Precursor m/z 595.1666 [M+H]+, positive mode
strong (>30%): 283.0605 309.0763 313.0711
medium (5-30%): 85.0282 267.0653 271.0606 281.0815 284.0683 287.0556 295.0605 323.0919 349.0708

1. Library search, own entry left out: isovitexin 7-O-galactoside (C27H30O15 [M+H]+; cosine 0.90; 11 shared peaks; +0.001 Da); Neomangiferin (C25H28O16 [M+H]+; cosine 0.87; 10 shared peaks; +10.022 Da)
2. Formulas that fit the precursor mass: C16H32ClF5N8O4S2 (-0.6 ppm), C27H30O15 (+1.4 ppm), C31H24FN6O4P (+2.1 ppm), C36H26F3O3P (+3.6 ppm), C33H29ClF2O6 (-4.6 ppm); 447 CHNOPSFCl formulas within 5 ppm
3. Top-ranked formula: C27H30O15
4. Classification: Flavonoid glycosides
5. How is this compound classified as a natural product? Shikimates and Phenylpropanoids / Flavonoids
6. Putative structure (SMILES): O=c1cc(-c2ccc(O)cc2)oc2c(C3OC(CO)C(O)C(O)C3OC3OC(CO)C(O)C(O)C3O)c(O)cc(O)c12
7. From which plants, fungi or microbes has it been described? Cannabis sativa, Trollius ledebouri and 1 more
8. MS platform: Orbitrap ID-X
9. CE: 60% (normalized)
